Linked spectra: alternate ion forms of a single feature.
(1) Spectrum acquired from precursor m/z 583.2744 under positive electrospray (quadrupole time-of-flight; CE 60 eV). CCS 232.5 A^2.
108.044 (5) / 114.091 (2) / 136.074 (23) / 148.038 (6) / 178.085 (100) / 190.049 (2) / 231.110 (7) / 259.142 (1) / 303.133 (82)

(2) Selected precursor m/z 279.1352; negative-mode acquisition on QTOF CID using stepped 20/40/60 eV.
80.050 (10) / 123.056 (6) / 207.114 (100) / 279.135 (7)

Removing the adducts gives 280.1426 from 583.2744 as [2M+Na]+; 280.1425 from 279.1352 as [M-H]-.
Anyone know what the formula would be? C14H20N2O4. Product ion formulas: from the [2M+Na]+ precursor, 303.133 C14H20N2NaO4+, 231.110 C11H16N2NaO2+, 178.085 C8H13NNaO2+, 148.038 C6H7NNaO2+, 136.074 C6H11NNaO+. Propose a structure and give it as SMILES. C(=O)(O)CCN(CC1CCCO1)C(=O)c1cccn1C.
